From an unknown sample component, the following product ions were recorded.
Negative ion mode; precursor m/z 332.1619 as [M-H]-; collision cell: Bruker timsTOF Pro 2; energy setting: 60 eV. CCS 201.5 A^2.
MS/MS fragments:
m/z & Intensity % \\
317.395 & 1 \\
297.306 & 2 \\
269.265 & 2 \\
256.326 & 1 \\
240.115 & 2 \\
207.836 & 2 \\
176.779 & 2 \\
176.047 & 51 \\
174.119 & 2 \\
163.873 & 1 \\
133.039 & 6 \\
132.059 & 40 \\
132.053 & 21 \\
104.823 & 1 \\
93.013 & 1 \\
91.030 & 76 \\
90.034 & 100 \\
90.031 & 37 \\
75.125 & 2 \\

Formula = C17H23N3O4
Smiles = CCCC(O)(CCC)CC(=O)Nc1cccc(-c2noc(=O)[nH]2)c1
